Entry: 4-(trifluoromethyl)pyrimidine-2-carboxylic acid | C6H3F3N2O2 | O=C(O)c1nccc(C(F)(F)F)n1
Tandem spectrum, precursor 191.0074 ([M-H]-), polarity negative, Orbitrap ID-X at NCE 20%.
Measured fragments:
50.003 15
68.996 7
77.014 30
120.007 4
147.017 100
191.007 6
